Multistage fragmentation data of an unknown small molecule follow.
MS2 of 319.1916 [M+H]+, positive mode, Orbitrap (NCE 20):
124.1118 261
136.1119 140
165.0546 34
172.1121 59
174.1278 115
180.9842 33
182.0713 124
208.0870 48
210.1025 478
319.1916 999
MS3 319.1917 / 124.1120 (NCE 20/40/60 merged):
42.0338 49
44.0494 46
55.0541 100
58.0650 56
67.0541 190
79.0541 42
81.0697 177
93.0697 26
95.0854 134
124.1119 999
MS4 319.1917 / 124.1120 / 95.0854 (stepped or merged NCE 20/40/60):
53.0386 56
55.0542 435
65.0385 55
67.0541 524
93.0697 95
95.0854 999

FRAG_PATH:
C20H23N4+, minus C12H9N3 gives C8H14N+, minus CH3N gives C7H11+
formula	C20H22N4
smiles	N#Cc1cc(N2CC(N3CC4CCCC4C3)C2)nc2ccccc12
name	2-(3-{octahydrocyclopenta[c]pyrrol-2-yl}azetidin-1-yl)quinoline-4-carbonitrile
